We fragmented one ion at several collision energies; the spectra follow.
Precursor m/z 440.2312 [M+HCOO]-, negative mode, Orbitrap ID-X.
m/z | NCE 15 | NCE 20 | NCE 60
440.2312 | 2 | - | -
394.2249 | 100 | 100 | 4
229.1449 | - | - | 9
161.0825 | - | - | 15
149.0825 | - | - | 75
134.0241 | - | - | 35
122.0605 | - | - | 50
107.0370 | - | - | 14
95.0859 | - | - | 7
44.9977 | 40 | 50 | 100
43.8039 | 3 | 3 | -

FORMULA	C22H29N5O2
SMILES	COc1cccc(NC(=O)CCC2CCN(c3cc(NC4CC4)ncn3)CC2)c1
